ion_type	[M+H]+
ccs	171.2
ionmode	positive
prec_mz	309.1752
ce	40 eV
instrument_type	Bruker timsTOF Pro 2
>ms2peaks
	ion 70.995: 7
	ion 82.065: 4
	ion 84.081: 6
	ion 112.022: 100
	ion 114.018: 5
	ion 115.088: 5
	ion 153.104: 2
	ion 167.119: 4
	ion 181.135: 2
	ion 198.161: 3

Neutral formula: C15H24N4OS. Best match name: 1-ethyl-3-{1-[(2-methyl-1,3-thiazol-5-yl)methyl]piperidin-4-yl}imidazolidin-2-one. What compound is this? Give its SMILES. N1(C2CCN(Cc3cnc(C)s3)CC2)CCN(CC)C1=O.
